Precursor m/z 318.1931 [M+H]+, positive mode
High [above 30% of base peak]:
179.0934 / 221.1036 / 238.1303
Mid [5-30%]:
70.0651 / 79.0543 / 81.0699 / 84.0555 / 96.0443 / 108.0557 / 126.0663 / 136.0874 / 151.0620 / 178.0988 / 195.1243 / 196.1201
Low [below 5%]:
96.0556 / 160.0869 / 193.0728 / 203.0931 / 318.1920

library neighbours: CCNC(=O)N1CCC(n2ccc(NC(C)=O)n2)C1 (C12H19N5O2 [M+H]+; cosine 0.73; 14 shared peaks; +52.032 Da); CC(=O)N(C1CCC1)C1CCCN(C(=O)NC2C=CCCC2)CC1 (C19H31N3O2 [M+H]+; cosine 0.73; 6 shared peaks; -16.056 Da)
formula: C16H23N5O2
diagnostic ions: 70.0651 = pyrrolinium (proline/pyrrolidine immonium)
rdbe: 8
smiles: CC(=O)Nc1ccn(C2CCN(C(=O)NC3C=CCCC3)C2)n1
instrument: Bruker timsTOF Pro 2
collision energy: 20/40/60 eV combined
ccs: 172.3
